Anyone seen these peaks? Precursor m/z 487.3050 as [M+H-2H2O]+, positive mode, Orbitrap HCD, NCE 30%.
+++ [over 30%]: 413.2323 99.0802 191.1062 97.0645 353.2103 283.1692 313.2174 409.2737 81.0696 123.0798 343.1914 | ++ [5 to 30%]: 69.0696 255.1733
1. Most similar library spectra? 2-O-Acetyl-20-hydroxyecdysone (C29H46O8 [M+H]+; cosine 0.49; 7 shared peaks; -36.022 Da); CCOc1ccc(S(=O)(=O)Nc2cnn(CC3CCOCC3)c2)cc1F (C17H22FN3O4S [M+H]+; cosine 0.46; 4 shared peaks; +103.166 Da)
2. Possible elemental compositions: C29H46O8 (-0.8 ppm), C27H52Cl2N2OS (+2.1 ppm), C33H44ClFN2 (+2.2 ppm), C21H44FN8O4P (-3.6 ppm), C22H44ClFN8O3 (-3.9 ppm); 69 CHNOPSFCl formulas within 5 ppm
3. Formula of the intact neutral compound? C29H46O8
4. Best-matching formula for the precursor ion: C29H43O6+
5. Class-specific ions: 69.0696 = prenyl cation
6. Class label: Lipids and lipid-like molecules > Steroids and steroid derivatives
7. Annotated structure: CC(=O)OC1CC2C(=O)C=C3C(CCC4(C)C(C(C)(O)C(O)CCC(C)(C)O)CCC34O)C2(C)CC1O
8. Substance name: 3-O-Acetyl-20-hydroxyecdysone
9. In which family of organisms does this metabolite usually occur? Asteraceae
